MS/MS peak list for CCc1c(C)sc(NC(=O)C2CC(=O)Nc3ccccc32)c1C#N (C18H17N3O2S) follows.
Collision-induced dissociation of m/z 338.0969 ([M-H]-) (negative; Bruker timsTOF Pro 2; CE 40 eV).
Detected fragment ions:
Faint [0-5%]: 172.040 | Moderate [5-30%]: 116.050, 118.065, 131.038, 150.038, 165.049 | Intense [30-100%]: 128.051, 138.038, 144.046, 146.061
